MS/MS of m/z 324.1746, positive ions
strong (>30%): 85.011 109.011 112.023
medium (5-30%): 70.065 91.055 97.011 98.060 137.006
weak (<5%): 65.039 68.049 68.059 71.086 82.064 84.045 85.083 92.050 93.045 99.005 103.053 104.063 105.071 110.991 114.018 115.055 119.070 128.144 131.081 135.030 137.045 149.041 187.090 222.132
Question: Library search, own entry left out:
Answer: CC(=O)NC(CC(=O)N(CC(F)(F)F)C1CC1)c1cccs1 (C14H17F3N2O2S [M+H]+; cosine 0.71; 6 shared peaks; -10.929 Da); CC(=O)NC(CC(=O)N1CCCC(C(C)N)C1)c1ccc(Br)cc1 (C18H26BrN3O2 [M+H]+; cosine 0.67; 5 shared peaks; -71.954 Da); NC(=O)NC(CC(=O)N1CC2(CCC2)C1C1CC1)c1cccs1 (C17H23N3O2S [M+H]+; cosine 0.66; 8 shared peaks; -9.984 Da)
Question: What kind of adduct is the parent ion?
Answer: [M+H]+
Question: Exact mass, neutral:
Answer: 323.1667
Question: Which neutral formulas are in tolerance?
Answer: C24H21N (-0.2 ppm), C16H25N3O2S (+1.8 ppm), C11H20F3N7O (-2.5 ppm), C15H30ClNO2S (-3.9 ppm), C13H23F2N3O4 (+5.1 ppm); 27 CHNOPSFCl formulas within 10 ppm
Question: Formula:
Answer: C16H25N3O2S
Question: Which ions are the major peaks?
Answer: 112.023 C5H6NS+; 109.011 C6H5S+; 85.011 C4H5S+
Question: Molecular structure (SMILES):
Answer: CC(C)CCN(C(=O)CC(NC(N)=O)c1cccs1)C1CC1
Question: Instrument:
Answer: Bruker timsTOF Pro 2
Question: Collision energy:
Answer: 60 eV
Question: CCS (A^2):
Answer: 180.3
